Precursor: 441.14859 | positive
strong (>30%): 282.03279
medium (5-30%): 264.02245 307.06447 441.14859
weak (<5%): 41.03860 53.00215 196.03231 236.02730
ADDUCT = [M+H]+
CANDIDATE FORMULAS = C23H22ClFN4O2 (-0.5 ppm), C16H29F4O5PS (+0.8 ppm), C21H26FO7P (+2.9 ppm), C17H27Cl2FN4O4 (+4.5 ppm), C18H24F4N2O4S (+4.6 ppm); 129 CHNOPSFCl formulas within 5 ppm
FORMULA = C23H22ClFN4O2
PRECURSOR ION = C23H23ClFN4O2+
SMILES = Cc1ccncc1N1CCN(C(=O)c2cn(C3CC3)c3cc(Cl)c(F)cc3c2=O)CC1
INSTRUMENT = Orbitrap ID-X
COLLISION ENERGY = NCE 20/30/60 merged
